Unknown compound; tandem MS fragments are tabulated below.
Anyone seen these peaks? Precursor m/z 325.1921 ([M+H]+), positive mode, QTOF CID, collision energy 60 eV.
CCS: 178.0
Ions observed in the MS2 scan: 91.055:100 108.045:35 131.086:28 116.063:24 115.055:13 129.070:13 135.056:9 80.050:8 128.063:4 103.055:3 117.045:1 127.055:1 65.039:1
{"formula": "C20H24N2O2", "smiles": "CCCN(C(=O)c1cc(C)cc(O)n1)C1CCc2ccccc2C1"}
